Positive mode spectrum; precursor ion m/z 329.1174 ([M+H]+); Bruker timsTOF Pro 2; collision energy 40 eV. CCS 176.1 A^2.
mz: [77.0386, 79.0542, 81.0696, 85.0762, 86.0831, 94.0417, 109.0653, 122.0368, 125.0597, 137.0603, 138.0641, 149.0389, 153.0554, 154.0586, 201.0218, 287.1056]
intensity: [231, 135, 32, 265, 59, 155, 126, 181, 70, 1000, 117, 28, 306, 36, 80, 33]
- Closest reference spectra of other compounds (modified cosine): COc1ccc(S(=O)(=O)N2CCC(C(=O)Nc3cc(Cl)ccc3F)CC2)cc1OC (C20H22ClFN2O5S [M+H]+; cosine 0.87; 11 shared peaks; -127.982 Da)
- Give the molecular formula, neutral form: C14H20N2O5S
- Assign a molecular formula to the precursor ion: C14H21N2O5S+
- Sum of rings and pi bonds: 6
- Which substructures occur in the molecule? amide; methoxy; sulfonamide; benzene ring; piperazine
- Best-matching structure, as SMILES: COc1ccc(S(=O)(=O)N2CCN(C(C)=O)CC2)cc1OC
- Name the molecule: 1-[4-(3,4-dimethoxybenzenesulfonyl)piperazin-1-yl]ethan-1-one
